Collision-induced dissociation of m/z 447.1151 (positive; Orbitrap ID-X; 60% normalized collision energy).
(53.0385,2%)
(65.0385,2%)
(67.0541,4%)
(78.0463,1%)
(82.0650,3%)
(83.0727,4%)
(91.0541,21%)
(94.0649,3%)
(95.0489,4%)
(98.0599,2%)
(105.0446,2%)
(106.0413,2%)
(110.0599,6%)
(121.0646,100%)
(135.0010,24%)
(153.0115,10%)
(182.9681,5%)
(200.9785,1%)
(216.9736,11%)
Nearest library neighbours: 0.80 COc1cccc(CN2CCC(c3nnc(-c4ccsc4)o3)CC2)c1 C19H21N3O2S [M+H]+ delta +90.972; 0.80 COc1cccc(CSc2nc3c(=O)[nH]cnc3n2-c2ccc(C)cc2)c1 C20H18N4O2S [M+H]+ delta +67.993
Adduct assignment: [M+H]+
Determine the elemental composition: C20H22N4O4S2
Precursor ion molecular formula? C20H23N4O4S2+
Which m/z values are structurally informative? 91.0541 = benzyl/tropylium
Can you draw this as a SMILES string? COc1cccc(CNC(=O)C2CCCN(S(=O)(=O)c3cccc4nsnc34)C2)c1
